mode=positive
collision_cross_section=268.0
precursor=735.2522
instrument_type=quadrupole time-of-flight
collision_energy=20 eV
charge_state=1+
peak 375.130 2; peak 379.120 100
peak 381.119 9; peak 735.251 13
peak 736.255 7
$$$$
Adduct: [2M+Na]+. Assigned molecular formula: C18H20N4O2S.
